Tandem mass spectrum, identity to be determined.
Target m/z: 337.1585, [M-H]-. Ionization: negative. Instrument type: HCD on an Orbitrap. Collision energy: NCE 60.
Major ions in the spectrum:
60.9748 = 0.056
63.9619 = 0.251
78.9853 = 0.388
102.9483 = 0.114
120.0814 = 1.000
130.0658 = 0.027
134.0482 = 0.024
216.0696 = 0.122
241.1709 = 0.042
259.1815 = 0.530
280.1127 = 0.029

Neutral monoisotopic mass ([M-H]-): 337.1585 + 1.0073 = 338.1658 Da
Candidates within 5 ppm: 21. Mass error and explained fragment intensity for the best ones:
C11H27N6O2PS +1.2 ppm, 68%
C17H26N2O3S -1.9 ppm, 96%
C15H20F2N6O -2.6 ppm, 47%
C10H23FN8O2S +2.7 ppm, 68%
C7H22ClF3N10 -3.5 ppm, 47%
Assigned: C17H26N2O3S; ppm error -1.9; rings + double bonds 6.
Major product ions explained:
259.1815 C16H23N2O-, loss of CH2O2S
241.1709 C16H21N2-, loss of CH4O3S
216.0696 C9H14NO3S-, loss of C8H11N
120.0814 C8H10N-, loss of C9H15NO3S
78.9853 CH3O2S-, loss of C16H22N2O
63.9619 O2S-, loss of C17H25N2O
60.9748 CHOS-, loss of C16H24N2O2
Fragment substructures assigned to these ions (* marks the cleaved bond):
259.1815 *N(CC(=O)Nc1cc(C)ccc1C)C1CCCCC1
216.0696 *C(=O)CN(C1CCCCC1)S(C)(=O)=O
120.0814 *Nc1cc(C)ccc1C
78.9853 *S(C)(=O)=O
The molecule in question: 2-[cyclohexyl(methylsulfonyl)amino]-N-(2,5-dimethylphenyl)acetamide (C17H26N2O3S), SMILES Cc1ccc(C)c(NC(=O)CN(C2CCCCC2)S(C)(=O)=O)c1.
Similar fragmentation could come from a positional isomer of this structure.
